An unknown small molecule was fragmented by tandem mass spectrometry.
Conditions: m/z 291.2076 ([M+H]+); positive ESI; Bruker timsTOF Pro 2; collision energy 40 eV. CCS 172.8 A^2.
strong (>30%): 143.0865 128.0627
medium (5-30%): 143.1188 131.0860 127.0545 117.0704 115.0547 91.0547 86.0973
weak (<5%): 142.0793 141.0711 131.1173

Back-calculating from [M+H]+, 291.2076 - 1.0073 yields a neutral mass of 290.2003 Da.
Candidates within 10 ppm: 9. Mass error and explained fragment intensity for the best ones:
C17H26N2O2 +3.1 ppm, 91%
C10H23FN8O +8.4 ppm, 73%
C14H30N2O2S -8.5 ppm, 15%
C12H24F2N6 -9.4 ppm, 54%
With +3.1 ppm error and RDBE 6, C17H26N2O2 fits the fragments better than the alternatives.
Product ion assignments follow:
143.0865 C11H11+, loss of C6H16N2O2
128.0627 C10H8+, loss of C7H19N2O2
127.0545 C10H7+, loss of C7H20N2O2
117.0704 C9H9+, loss of C8H18N2O2
115.0547 C9H7+, loss of C8H20N2O2
91.0547 C7H7+, loss of C10H20N2O2; benzyl/tropylium
86.0973 C5H12N+, loss of C12H15NO2
Parts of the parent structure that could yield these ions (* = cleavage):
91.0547 *C(*)c1ccccc1
86.0973 *NC(CC)CC
Final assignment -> 3-(pentan-3-yl)-1-{[(2S,3R)-2-phenyloxolan-3-yl]methyl}urea, C17H26N2O2, CCC(CC)NC(=O)NCC1CCOC1c1ccccc1
